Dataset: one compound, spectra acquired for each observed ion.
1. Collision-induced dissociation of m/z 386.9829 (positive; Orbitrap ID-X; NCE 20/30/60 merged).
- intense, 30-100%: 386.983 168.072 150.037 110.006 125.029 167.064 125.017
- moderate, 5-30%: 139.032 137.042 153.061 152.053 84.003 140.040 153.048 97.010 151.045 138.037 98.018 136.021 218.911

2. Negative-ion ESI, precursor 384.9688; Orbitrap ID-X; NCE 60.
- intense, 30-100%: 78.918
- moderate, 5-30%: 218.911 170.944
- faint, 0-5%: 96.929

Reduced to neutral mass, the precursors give 385.9756 from 386.9829 as [M+H]+, 385.9761 from 384.9688 as [M-H]-.
Formula	C14H15BrN2O2S2
Fragments	from the [M+H]+ precursor, 168.072 C8H12N2S+; 167.064 C8H11N2S+; 150.037 C8H8NS+; 125.017 C5H5N2S+; 110.006 C5H4NS+
Smiles	CC(C)C(=NNS(=O)(=O)c1ccc(Br)cc1)c1cccs1
